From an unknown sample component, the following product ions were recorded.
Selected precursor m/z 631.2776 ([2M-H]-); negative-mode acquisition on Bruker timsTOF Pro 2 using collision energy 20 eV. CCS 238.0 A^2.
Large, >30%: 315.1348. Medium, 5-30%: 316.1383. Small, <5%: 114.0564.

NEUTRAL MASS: 316.1423
PRECURSOR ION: C34H39N4O8-
FRAGMENTS: 315.1348 C17H19N2O4-
FORMULA: C17H20N2O4
SMILES: c1(N2CCCC2=O)ccc(CC(=O)N2CCCC2C(=O)O)cc1
